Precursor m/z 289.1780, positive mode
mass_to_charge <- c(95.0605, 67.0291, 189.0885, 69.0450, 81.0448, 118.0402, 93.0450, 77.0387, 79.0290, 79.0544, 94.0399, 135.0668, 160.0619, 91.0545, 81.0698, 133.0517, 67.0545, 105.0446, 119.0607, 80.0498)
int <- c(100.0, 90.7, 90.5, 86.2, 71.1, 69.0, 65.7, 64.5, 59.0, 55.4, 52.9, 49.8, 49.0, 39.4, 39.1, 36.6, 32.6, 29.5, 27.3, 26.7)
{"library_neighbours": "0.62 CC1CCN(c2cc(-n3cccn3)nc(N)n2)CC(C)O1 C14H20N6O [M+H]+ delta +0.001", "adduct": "[M+H]+", "formula": "C14H20N6O", "name": "{1-[2-amino-6-(1H-pyrazol-1-yl)pyrimidin-4-yl]azepan-3-yl}methanol", "smiles": "C1CCCC(CO)CN1c1cc(-n2cccn2)nc(N)n1", "instrument": "Bruker timsTOF Pro 2", "collision_energy": "60 eV", "ccs": "166.1"}
